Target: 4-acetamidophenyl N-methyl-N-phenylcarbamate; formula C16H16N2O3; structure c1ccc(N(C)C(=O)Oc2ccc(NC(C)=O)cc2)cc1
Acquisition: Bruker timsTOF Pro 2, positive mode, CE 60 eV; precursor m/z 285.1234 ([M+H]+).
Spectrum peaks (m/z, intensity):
77.039,1.00 79.054,0.18 91.029,0.06 105.045,0.10 106.065,0.57 117.032,0.09 119.037,0.09 132.056,0.42
